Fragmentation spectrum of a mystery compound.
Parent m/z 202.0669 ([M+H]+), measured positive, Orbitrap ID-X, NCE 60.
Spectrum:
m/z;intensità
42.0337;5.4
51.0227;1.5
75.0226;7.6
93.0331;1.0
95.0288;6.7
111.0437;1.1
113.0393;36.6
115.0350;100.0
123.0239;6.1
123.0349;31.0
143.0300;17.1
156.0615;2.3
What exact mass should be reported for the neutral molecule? 201.0601
What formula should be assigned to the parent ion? C9H10F2NO2+
Which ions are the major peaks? 143.0300 C7H5F2O+, 123.0239 C7H4FO+, 115.0350 C6H5F2+, 95.0288 C6H4F+, 75.0226 C6H3+, 42.0337 C2H4N+
Which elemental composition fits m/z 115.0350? C6H5F2+
Q: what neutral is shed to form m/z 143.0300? C2H5NO
Which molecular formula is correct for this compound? C9H9F2NO2
Hydrogen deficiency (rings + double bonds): 5
Notes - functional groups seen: carboxylic acid, secondary amine, benzene ring, aryl fluoride
Structure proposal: CNC(C(=O)O)c1ccc(F)cc1F
